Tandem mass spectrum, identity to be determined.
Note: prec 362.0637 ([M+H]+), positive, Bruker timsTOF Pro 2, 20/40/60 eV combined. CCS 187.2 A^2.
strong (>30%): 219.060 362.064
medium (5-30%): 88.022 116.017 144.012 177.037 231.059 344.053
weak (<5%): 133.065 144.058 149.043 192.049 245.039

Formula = C16H15N3O3S2
Smiles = c1c(-c2csc(NC(=O)CN3CSCC3=O)n2)ccc2c1CCO2
